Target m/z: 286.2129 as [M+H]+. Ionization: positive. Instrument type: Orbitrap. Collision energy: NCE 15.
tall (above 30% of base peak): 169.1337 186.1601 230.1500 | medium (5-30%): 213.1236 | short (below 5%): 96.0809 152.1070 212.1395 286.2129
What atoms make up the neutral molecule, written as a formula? C14H27N3O3
Q: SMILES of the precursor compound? CN(C)C(=O)C1CCC(N)C(NC(=O)OC(C)(C)C)C1
